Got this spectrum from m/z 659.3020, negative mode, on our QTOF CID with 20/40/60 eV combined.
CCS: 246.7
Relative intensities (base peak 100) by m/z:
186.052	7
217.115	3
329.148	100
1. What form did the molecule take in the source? [2M-H]-
2. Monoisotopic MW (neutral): 330.1555
3. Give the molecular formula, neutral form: C16H21F3N2O2
4. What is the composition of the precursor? C32H41F6N4O4-
5. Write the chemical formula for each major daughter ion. 329.148 C16H20F3N2O2-; 217.115 C13H14FN2-
6. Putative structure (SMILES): O=C(O)CCN1CCCN(Cc2ccc(C(F)(F)F)cc2)CC1
